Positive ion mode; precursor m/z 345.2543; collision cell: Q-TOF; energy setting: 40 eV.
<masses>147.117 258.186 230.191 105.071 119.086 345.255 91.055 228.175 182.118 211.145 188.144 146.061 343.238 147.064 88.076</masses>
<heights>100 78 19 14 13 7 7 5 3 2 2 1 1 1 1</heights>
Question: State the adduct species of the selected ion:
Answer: [M+H]+
Question: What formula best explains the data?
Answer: C21H32N2O2
Question: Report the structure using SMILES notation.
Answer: CC(C)c1ccc(CCN2CCC(C(=O)N3CCOCC3)CC2)cc1
